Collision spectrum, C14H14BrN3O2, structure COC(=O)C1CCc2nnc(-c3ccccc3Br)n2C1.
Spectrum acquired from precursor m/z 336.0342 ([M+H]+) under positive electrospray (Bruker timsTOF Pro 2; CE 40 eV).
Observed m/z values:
95.061 <20> 181.960 <20> 197.095 <20> 276.013 <100>[C12H11BrN3+] 304.009 <27>[C13H11BrN3O+] 336.035 <68>[C14H15BrN3O2+]
CCS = 162.6
